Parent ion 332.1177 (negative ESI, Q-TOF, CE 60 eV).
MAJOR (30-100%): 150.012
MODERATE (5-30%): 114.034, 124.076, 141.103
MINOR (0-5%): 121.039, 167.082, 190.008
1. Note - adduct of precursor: [M-H]-
2. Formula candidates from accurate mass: C12H17F2N5O4 (+0.3 ppm), C17H20ClN3O2 (+1.7 ppm), C12H25F2NO3S2 (+1.8 ppm), C18H23NOS2 (+8.6 ppm), C9H21F2N5O4S (-9.8 ppm); 59 CHNOPSFCl formulas within 10 ppm
3. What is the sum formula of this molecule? C17H20ClN3O2
4. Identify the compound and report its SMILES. NC(=O)C1(NC(=O)Cn2ccc3ccc(Cl)cc32)CCCCC1
